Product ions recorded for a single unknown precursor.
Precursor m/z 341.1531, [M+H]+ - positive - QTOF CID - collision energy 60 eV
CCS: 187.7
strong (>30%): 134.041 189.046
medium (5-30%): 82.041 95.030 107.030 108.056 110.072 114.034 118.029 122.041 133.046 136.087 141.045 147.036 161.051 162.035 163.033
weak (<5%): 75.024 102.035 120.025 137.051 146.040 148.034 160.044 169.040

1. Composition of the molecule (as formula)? C17H17FN6O
2. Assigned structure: CC(NC(=O)c1cnn(-c2ccccc2F)c1)c1nnc2n1CCC2
